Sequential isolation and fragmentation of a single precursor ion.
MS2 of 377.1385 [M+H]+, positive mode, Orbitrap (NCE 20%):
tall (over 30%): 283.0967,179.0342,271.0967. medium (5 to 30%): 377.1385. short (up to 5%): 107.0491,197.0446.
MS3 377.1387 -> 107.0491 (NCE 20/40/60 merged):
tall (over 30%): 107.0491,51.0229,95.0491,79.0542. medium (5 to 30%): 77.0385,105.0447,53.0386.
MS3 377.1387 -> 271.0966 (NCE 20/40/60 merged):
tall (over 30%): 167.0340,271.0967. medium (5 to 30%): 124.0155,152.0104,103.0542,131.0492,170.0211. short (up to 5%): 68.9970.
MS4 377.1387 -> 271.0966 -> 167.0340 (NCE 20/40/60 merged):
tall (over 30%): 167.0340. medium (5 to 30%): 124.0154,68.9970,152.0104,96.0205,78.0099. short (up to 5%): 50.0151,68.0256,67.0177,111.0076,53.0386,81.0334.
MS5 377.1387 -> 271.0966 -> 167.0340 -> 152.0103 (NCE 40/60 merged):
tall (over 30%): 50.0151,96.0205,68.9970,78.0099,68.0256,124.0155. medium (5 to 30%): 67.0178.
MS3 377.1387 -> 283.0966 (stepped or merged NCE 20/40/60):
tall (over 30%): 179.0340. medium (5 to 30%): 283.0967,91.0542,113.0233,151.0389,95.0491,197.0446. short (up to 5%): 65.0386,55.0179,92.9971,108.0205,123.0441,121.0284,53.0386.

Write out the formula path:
C23H21O5+ -(C16H14O4)-> C7H7O+
C23H21O5+ -(C7H6O)-> C16H15O4+ -(C8H8)-> C8H7O4+ -(CH3)-> C7H4O4+
C23H21O5+ -(C6H6O)-> C17H15O4+
formula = C23H20O5
class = Diarylheptanoids / Linear diarylheptanoids
smiles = COc1cc(O)c(Cc2ccccc2O)c(O)c1C(=O)C=Cc1ccccc1
name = 2',4'-dihydroxy-3'-(2-hydroxy benzyl)-6'-methoxy chalcone
